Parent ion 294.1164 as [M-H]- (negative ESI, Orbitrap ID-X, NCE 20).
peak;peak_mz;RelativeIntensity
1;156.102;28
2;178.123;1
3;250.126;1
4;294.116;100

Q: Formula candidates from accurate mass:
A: C16H14FN5 (+1.2 ppm), C15H21NO3S (-1.8 ppm), C12H19F2NO5 (+1.9 ppm), C13H15F2N5O (-2.7 ppm), C8H21N7OS2 (-4.1 ppm); 9 CHNOPSFCl formulas within 5 ppm
Q: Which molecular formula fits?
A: C15H21NO3S
Q: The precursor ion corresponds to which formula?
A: C15H20NO3S-
Q: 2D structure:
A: O=C(O)CCC1CCN(C(=O)CCc2cccs2)CC1
